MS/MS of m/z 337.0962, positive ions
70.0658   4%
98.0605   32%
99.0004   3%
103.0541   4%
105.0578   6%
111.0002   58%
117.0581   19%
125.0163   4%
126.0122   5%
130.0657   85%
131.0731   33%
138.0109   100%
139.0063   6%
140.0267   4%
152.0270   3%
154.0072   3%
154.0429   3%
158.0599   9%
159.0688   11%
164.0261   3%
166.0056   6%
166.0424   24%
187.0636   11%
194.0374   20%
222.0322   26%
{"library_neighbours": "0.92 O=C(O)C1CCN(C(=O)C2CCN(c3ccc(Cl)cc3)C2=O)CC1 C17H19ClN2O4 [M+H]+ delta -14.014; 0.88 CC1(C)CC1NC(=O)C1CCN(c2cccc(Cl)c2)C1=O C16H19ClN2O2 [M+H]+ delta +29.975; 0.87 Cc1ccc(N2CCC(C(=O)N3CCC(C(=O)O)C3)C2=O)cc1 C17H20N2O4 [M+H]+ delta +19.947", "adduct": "[M+H]+", "neutral_mass": "336.0877", "formula": "C16H17ClN2O4", "fragments": "222.0322 C11H9ClNO2+; 194.0374 C10H9ClNO+; 166.0424 C9H9ClN+; 138.0109 C7H5ClN+; 131.0731 C9H9N+; 130.0657 C9H8N+; 111.0002 C6H4Cl+; 98.0605 C5H8NO+", "smiles": "O=C(O)C1CCN(C(=O)C2CCN(c3ccc(Cl)cc3)C2=O)C1", "instrument": "Bruker timsTOF Pro 2", "collision_energy": "60 eV", "ccs": "179.2"}
